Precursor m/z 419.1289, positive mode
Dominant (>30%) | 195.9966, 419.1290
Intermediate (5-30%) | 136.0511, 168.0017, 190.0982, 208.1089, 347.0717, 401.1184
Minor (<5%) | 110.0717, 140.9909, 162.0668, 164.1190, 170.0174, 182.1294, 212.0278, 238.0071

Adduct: [M+H]+
Candidate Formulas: C14H23F4N4O2PS (+0.2 ppm), C17H21ClF2N4O4 (-0.8 ppm), C20H20ClFN4O3 (+2.0 ppm), C11H24F5N4O3PS (-2.5 ppm); 218 CHNOPSFCl formulas within 10 ppm
Formula: C20H20ClFN4O3
Smiles: Cc1onc(-c2c(F)cccc2Cl)c1C(=O)Nc1cc(C2CCCOC2)nn1C
Instrument: Bruker timsTOF Pro 2
Collision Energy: stepped 20/40/60 eV
Ccs: 198.0
